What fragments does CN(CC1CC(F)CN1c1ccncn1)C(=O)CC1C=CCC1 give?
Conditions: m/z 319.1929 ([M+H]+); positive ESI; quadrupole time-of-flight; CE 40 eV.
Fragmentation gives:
strong (>30%): 180.0937 [C9H11FN3+] 160.0876 96.0812 [C6H10N+]
medium (5-30%): 211.1358 [C10H16FN4+] 191.1293 [C10H15N4+] 133.0767 82.0652 [C5H8N+] 67.0546 [C5H7+]
Collision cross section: 180.0
